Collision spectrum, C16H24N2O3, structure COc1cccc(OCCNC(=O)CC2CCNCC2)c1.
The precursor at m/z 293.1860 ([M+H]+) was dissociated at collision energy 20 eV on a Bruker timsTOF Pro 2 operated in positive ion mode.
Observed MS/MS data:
82.0656 (11, C5H8N+), 126.0918 (100, C7H12NO+), 168.1020 (3, C9H14NO2+), 169.1343 (7, C9H17N2O+), 276.1593 (2, C16H22NO3+), 293.1864 (57, C16H25N2O3+)
